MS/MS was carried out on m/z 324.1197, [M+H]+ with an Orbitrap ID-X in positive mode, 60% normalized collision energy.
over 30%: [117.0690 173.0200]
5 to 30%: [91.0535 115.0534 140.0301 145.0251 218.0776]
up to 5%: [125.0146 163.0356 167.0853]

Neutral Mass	323.1133
Precursor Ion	C17H17F3NO2+
Fragments	145.0251 C7H4F3+, 140.0301 C7H4F2N+, 117.0690 C9H9+, 115.0534 C9H7+, 91.0535 C7H7+
Diagnostic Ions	91.0535 = benzyl/tropylium
Formula	C17H16F3NO2
Rdbe	9
Groups	amide, alcohol, benzene ring, trifluoromethyl
Smiles	O=C(NCC(O)Cc1ccccc1)c1cccc(C(F)(F)F)c1
Name	N-(2-hydroxy-3-phenylpropyl)-3-(trifluoromethyl)benzamide
